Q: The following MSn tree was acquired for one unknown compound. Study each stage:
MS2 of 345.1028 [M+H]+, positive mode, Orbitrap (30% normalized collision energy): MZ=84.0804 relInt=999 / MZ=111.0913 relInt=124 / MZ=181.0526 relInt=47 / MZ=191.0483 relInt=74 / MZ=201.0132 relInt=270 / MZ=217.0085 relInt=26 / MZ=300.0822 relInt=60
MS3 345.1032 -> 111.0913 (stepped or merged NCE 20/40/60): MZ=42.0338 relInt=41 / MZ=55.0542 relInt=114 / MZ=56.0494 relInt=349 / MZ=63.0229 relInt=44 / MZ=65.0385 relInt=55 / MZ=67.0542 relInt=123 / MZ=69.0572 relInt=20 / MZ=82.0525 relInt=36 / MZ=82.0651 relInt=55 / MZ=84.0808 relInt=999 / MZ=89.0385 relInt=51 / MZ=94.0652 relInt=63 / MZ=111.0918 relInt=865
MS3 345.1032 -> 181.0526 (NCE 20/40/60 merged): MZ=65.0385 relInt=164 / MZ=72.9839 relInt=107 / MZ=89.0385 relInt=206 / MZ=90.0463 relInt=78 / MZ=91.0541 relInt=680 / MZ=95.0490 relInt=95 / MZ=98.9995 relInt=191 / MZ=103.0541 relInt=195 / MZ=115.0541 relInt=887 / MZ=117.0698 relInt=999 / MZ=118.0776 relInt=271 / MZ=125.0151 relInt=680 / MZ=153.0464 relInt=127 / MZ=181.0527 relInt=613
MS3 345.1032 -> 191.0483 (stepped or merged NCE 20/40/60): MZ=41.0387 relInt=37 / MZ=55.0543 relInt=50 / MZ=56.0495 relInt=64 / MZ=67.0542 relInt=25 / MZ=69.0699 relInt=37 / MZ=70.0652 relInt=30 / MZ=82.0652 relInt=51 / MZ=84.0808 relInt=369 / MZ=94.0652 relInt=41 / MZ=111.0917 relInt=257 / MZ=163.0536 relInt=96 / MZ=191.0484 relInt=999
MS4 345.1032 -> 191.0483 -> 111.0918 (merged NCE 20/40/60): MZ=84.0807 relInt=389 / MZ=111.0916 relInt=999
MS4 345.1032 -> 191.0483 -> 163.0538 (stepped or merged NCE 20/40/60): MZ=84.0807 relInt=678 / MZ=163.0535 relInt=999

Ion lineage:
C15H22ClN2O3S+ -(C9H11ClO3S)-> C6H11N2+
C15H22ClN2O3S+ -(C9H11Cl)-> C6H11N2O3S+ -(O3S)-> C6H11N2+
C15H22ClN2O3S+ -(C9H11Cl)-> C6H11N2O3S+ -(CO)-> C5H11N2O2S+
Identify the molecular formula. C15H21ClN2O3S. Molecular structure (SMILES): c1cc(Cl)c(S(=O)(=O)NC2CCCCNC2=O)cc1C(C)C. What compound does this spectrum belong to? 2-chloro-N-(2-oxoazepan-3-yl)-5-(propan-2-yl)benzene-1-sulfonamide.
